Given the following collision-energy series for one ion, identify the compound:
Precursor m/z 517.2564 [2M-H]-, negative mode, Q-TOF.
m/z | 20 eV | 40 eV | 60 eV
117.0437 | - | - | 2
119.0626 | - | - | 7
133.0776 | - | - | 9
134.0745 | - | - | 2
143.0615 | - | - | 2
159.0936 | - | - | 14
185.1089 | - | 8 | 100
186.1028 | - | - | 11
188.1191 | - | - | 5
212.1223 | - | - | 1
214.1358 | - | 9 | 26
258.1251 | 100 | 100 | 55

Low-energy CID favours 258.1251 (C14H16N3O2-), whereas high-energy CID favours 185.1089 (C12H13N2-).
Formula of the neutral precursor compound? C14H17N3O2
Inferred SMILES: O=C(O)C1C2CCN(c3cc(C4CC4)ncn3)CC21
